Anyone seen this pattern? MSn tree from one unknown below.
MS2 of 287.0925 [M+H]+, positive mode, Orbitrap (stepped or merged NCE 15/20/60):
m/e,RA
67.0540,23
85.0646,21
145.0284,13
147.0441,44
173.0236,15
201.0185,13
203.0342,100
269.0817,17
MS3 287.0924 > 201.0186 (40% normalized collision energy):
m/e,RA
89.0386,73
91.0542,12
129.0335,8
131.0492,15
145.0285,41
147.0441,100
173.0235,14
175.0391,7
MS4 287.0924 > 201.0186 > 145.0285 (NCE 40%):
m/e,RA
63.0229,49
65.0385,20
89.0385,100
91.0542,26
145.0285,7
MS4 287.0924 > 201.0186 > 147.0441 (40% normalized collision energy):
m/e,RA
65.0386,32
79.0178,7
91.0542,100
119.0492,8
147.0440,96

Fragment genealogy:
C16H15O5+ -(C5H10O)-> C11H5O4+ -(C2O2)-> C9H5O2+
Q: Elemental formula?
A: C16H14O5
Q: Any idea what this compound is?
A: Heraclenin
Q: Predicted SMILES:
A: CC1(C)OC1COc1c2occc2cc2ccc(=O)oc12
Q: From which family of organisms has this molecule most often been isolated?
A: Apiaceae
